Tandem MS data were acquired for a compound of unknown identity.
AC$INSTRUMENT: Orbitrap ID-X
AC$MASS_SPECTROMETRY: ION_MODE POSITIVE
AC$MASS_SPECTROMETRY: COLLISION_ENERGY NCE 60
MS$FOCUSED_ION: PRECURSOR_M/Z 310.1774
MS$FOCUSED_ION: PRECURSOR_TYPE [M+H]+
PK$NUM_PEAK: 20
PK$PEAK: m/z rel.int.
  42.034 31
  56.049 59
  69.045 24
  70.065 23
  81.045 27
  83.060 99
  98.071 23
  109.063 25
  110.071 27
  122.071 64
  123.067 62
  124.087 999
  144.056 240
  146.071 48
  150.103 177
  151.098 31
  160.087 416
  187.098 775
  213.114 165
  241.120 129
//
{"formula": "C16H19N7", "smiles": "Cc1nc(N2CCN(c3nccn3C)CC2)c2ccncc2n1"}
